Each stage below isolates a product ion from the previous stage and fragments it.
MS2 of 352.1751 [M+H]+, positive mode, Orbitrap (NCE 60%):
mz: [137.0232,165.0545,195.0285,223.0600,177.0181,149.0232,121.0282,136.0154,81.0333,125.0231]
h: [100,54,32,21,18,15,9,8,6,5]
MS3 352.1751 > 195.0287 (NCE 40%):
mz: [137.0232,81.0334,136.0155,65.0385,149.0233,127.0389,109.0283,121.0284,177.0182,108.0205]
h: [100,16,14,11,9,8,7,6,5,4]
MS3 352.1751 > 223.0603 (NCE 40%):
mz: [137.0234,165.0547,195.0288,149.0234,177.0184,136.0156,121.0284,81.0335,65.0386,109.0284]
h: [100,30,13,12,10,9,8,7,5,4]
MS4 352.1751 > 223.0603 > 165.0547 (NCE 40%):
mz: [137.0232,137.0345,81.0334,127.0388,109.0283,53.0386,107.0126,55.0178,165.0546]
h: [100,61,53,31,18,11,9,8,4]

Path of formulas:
C18H26NO6+ -(C9H19NO)-> C9H7O5+
C18H26NO6+ -(C7H15NO)-> C11H11O5+ -(C2H2O2)-> C9H9O3+
formula: C18H25NO6
smiles: CCOc1cc(C(=O)N(C)CC2CCCCO2)ccc1OCC(=O)O
